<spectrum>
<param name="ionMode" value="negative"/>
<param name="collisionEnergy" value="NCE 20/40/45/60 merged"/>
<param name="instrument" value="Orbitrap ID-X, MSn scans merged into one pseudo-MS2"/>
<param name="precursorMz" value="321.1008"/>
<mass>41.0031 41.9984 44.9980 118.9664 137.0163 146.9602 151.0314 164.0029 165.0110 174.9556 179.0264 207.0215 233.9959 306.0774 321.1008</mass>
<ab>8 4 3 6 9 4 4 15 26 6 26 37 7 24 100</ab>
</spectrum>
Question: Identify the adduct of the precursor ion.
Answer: [M-H]-
Question: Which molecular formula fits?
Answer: C16H19ClN2O3
Question: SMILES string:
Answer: c1(Cl)ccc(C2C(C(C)=O)=C(O)C(=O)N2CCN(C)C)cc1
